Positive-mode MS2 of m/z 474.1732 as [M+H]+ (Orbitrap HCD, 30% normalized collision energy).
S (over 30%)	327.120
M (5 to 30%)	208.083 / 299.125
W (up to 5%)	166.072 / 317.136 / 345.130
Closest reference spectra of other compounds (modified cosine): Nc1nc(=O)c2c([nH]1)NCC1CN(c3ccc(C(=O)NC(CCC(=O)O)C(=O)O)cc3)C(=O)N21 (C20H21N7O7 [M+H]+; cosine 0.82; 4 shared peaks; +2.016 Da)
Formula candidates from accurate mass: C20H23N7O7 (+0.1 ppm), C13H29ClN9O6P (-1.6 ppm), C23H22F3N5O3 (-3.3 ppm), C19H26F3N7S2 (+3.4 ppm), C20H31F4NO3S2 (-4.7 ppm); 131 CHNOPSFCl formulas within 5 ppm
Candidate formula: C20H23N7O7
Label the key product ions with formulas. 345.130 C15H17N6O4+; 327.120 C15H15N6O3+; 299.125 C14H15N6O2+; 208.083 C8H10N5O2+; 166.072 C6H8N5O+
Determine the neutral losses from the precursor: C5H7NO3 (pyroglutamic acid) to 345.130
Which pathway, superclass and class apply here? Alkaloids; Pseudoalkaloids
Deduced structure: C(=O)(O)C(CCC(=O)O)NC(=O)c1ccc(NCC2CNc3[nH]c(N)nc(=O)c3N2C=O)cc1
Identity: Calcium levofolinate
Primary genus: Homo
